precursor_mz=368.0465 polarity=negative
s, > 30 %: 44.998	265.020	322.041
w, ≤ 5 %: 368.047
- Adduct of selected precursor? [M+HCOO]-
- Formulas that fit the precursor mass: C14H14ClN3O2S (-3.8 ppm), C8H13ClF3N3O5 (-4.0 ppm), C11H15Cl2F4NO (+5.0 ppm); 41 CHNOPSFCl formulas within 5 ppm
- Formula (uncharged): C14H14ClN3O2S
- Peak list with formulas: 322.041 C14H13ClN3O2S-, 265.020 C12H10ClN2OS-
- Which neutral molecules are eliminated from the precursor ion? CH2O2 (formic acid from the adduct) to 322.041
- Which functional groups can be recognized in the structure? amide; benzene ring; thiazole; aryl chloride
- Tentative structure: CNC(=O)c1nc(C(=O)NCCc2ccc(Cl)cc2)cs1
- Proposed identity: N4-[2-(4-CHLOROPHENYL)ETHYL]-N2-METHYL-1,3-THIAZOLE-2,4-DICARBOXAMIDE
- MS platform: Orbitrap ID-X
- Which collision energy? NCE 15
